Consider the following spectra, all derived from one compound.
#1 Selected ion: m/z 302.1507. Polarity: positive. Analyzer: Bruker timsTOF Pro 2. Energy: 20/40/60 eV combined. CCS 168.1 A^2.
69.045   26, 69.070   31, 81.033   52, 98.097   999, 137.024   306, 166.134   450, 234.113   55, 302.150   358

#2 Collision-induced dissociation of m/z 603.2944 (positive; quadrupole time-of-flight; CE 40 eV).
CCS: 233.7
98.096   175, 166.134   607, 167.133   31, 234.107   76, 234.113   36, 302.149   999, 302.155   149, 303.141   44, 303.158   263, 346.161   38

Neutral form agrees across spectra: 301.1434 from 302.1507 as [M+H]+, 301.1436 from 603.2944 as [2M+H]+.
1. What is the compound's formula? C16H19N3O3
2. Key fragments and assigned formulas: from the [M+H]+ precursor, 234.113 C13H16NO3+, 166.134 C9H16N3+, 137.024 C7H5O3+, 98.097 C6H12N+, 81.033 C5H5O+
3. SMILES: CC1CCN(C(=O)c2ccc(O)cc2O)CC1n1ccnc1
